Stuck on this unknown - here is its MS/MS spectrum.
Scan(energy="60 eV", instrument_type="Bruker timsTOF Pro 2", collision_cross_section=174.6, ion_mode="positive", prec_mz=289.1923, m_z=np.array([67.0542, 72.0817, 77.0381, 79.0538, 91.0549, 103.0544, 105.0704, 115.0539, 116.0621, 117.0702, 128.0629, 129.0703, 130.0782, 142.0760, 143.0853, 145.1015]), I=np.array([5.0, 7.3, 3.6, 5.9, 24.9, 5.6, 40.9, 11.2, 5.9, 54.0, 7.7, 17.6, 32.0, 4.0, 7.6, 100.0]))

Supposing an [M+H]+ ion, M works out to 289.1923 - 1.0073 = 288.1850 Da.
My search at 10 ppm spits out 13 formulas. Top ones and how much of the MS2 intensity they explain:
C17H24N2O2 +4.3 ppm, 99%
C12H22F2N6 -8.3 ppm, 42%
C22H24 -9.6 ppm, 97%
C10H21FN8O +9.7 ppm, 72%
Discriminating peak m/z 72.0817: C17H24N2O2 explains as C4H10N+; C22H24 has no candidate.
Best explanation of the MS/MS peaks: C17H24N2O2 (+4.3 ppm, RDBE 7).
Fragment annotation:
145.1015 C11H13+, loss of C6H12N2O2
130.0782 C10H10+, loss of C7H15N2O2
117.0702 C9H9+, loss of C8H16N2O2
105.0704 C8H9+, loss of C9H16N2O2
91.0549 C7H7+, loss of C10H18N2O2; benzyl/tropylium
We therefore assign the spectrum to CC(C)(CNC(=O)Cc1ccc2c(c1)CCCC2)C(N)=O, a compound of formula C17H24N2O2.
